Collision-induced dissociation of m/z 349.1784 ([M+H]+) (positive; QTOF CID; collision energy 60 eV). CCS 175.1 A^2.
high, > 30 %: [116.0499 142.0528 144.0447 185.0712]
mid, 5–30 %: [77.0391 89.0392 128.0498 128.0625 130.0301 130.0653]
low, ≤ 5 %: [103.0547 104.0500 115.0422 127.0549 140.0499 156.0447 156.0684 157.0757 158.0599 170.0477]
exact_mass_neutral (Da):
348.1699
The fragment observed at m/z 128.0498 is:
C9H6N+
Give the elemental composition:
C19H20N6O
Compute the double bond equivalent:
13
Substructure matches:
amide, aniline nitrogen, benzene ring, piperazine, pyrazole
Deduced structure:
Cn1cc(C(=O)N2CCN(c3cnccn3)CC2)c(-c2ccccc2)n1
Putative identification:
2-[4-(1-methyl-3-phenyl-1H-pyrazole-4-carbonyl)piperazin-1-yl]pyrazine
